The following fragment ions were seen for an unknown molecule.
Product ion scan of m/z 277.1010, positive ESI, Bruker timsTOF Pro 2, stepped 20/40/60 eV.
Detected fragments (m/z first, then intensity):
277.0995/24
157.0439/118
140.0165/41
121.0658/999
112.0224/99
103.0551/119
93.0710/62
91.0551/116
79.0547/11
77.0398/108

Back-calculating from [M+H]+, 277.1010 - 1.0073 yields a neutral mass of 276.0937 Da.
Searched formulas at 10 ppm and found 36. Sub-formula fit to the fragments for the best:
C14H16N2O2S +1.7 ppm, 100%
C11H17FN2O3S -2.4 ppm, 100%
C9H17ClN6S +4.8 ppm, 100%
C11H14F2N2O4 +5.7 ppm, 100%
No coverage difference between C14H16N2O2S and C9H17ClN6S was observed; formula = C14H16N2O2S (+1.7 ppm, RDBE 8).
My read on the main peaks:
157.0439 C6H9N2OS+, loss of C8H8O
140.0165 C6H6NOS+, loss of C8H11NO
121.0658 C8H9O+, loss of C6H8N2OS
112.0224 C5H6NS+, loss of C9H11NO2
103.0551 C8H7+, loss of C6H10N2O2S
93.0710 C7H9+, loss of C7H8N2O2S
91.0551 C7H7+, loss of C7H10N2O2S
77.0398 C6H5+, loss of C8H12N2O2S
Substructure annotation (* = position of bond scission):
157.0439 *NC(=O)Cc1csc(C)n1
140.0165 *C(=O)Cc1csc(C)n1
121.0658 *C1CCCc2occc21
112.0224 *Cc1csc(C)n1
The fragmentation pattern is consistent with s1cc(CC(=O)NC2CCCc3occc32)nc1C, formula C14H16N2O2S.
